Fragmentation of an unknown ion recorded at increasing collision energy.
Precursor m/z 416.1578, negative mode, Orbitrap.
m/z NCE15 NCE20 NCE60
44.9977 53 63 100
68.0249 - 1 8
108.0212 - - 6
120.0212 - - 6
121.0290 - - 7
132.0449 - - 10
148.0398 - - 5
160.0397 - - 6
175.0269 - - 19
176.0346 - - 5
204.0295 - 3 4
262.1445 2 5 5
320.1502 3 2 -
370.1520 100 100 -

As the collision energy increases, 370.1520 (C18H20N5O4-) gives way to 44.9977 (CHO2-) as the dominant ion.
1. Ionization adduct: [M+HCOO]-
2. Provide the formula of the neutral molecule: C18H21N5O4
3. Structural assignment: O=C(NCC(=O)N1CCC(Cn2ccnn2)CC1)c1ccc2c(c1)OCO2
